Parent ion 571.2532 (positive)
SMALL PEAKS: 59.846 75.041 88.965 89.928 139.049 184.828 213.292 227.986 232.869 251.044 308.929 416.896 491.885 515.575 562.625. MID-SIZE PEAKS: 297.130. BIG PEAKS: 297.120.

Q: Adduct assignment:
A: [2M+Na]+
Q: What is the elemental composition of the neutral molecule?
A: C15H18N2O3
Q: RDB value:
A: 8
Q: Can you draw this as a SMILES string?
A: COc1ccc(-c2noc(CC3(O)CCCC3)n2)cc1
Q: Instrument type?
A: Bruker timsTOF Pro 2
Q: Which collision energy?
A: 40 eV
Q: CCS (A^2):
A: 250.4
